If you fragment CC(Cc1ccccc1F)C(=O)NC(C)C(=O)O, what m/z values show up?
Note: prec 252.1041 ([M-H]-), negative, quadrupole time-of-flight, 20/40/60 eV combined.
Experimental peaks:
```
[252.1042, 100%] = C13H15FNO3-
[88.0397, 100%] = C3H6NO2-
[158.0609, 17%] = C10H8NO-
[160.0768, 15%] = C10H10NO-
[188.1079, 12%] = C12H14NO-
[186.0929, 10%] = C12H12NO-
[144.0458, 4%] = C9H6NO-
[157.0532, 3%]
[95.0289, 3%] = C6H4F-
[232.0976, 3%] = C13H14NO3-
[172.0776, 2%]
[144.0819, 2%] = C10H10N-
```
